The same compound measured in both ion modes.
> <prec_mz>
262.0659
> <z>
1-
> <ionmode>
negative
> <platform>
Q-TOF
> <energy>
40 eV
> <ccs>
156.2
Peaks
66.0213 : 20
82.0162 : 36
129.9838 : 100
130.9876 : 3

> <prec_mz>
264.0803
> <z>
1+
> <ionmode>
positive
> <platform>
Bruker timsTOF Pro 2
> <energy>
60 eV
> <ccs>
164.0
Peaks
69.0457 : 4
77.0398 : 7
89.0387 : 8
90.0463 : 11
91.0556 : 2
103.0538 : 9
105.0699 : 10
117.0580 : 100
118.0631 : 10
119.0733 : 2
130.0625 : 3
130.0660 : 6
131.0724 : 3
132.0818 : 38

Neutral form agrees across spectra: 263.0732 from 262.0659 as [M-H]-; 263.0730 from 264.0803 as [M+H]+.
Question: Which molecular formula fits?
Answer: C12H13N3O2S
Question: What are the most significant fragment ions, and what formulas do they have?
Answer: from the [M+H]+ precursor, 132.0818 C9H10N+, 117.0580 C8H7N+, 105.0699 C8H9+, 103.0538 C8H7+, 90.0463 C7H6+
Question: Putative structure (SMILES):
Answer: Cc1cccc2c1CCN2S(=O)(=O)c1cn[nH]c1
